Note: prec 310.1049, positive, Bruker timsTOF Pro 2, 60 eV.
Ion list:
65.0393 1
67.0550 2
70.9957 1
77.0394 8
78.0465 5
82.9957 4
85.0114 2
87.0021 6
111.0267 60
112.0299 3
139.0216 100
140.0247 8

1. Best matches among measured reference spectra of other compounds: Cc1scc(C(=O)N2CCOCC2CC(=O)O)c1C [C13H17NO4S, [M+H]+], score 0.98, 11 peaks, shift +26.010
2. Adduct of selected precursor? [M+H]+
3. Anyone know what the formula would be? C14H19N3OS2
4. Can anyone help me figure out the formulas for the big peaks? 139.0216 C7H7OS+; 111.0267 C6H7S+; 87.0021 C2H3N2S+
5. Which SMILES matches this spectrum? Cc1scc(C(=O)NCc2nnc(C(C)(C)C)s2)c1C
6. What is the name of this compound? N-[(5-tert-butyl-1,3,4-thiadiazol-2-yl)methyl]-4,5-dimethylthiophene-3-carboxamide
